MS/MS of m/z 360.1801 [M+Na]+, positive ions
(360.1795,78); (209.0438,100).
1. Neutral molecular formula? C19H23N5O
2. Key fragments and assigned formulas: 209.0438 C9H6N4NaO+
3. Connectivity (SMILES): O=C(Nc1cccnc1-n1cccn1)NC12CC3CC(CC(C3)C1)C2
4. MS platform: Bruker timsTOF Pro 2
5. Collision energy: 20 eV
6. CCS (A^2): 189.5
